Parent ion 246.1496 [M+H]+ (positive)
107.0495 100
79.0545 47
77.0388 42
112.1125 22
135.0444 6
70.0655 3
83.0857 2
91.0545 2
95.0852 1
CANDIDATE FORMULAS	C12H20FNO3 (-1.6 ppm), C15H19NO2 (+3.0 ppm), C10H19F4NO (+8.3 ppm), C8H16FN7O (+9.3 ppm); 6 CHNOPSFCl formulas within 10 ppm
FORMULA	C15H19NO2
FRAGMENTS	135.0444 C8H7O2+, 112.1125 C7H14N+, 107.0495 C7H7O+, 79.0545 C6H7+, 77.0388 C6H5+, 70.0655 C4H8N+
SMILES	C=CC1CCN(C(=O)Cc2ccccc2O)CC1
INSTRUMENT	Bruker timsTOF Pro 2
COLLISION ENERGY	40 eV
CCS	155.2
